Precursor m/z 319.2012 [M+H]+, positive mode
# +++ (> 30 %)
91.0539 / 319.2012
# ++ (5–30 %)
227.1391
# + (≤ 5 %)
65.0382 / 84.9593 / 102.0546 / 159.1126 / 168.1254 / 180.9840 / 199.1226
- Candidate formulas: C8H24F2N8O3 (-0.1 ppm), C18H26N2O3 (-1.3 ppm), C13H27ClN6O (+1.4 ppm), C13H26F4N2O2 (+2.8 ppm), C11H23FN8O2 (+3.5 ppm); 10 CHNOPSFCl formulas within 5 ppm
- Chemical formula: C18H26N2O3
- Fragment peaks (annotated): 227.1391 C11H19N2O3+; 91.0539 C7H7+
- In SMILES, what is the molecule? O=C(COCc1ccccc1)N1CCCN(C2CCOC2)CC1
- Which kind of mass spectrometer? Orbitrap ID-X
- CE: merged NCE 15/20/30/60
